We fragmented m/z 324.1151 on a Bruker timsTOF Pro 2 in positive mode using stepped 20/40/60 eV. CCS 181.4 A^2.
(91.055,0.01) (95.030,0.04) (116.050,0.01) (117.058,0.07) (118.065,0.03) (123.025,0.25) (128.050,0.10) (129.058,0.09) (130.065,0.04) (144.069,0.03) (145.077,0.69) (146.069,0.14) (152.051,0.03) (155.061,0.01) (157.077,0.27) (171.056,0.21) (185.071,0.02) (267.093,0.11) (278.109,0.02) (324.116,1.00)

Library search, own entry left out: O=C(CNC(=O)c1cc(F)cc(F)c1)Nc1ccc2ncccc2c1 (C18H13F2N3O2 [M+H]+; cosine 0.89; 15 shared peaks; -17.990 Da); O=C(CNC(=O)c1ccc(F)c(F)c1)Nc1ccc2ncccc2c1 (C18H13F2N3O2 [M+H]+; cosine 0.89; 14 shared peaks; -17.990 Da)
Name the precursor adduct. [M+H]+
Give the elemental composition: C18H14FN3O2
Assign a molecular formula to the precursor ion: C18H15FN3O2+
Assigned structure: O=C(CNC(=O)c1ccccc1F)Nc1ccc2ncccc2c1
